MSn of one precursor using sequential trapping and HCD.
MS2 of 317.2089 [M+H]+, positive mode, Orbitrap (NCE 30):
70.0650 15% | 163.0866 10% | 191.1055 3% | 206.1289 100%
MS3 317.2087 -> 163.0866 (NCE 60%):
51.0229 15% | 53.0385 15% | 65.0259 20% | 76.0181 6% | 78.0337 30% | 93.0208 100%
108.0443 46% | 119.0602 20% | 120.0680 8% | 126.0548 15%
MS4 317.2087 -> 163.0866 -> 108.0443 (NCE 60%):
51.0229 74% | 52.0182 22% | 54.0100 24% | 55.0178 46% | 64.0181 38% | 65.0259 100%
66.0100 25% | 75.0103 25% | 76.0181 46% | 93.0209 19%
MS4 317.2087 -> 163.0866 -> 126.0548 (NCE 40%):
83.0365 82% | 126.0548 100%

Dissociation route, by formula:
C16H25N6O+ -(C7H14N4)-> C9H11N2O+ -(C3H5N)-> C6H6NO+
Which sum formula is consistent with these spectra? C16H24N6O
In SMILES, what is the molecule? CCn1c(C)nnc1CN1CCN(c2cncc(OC)c2)CC1
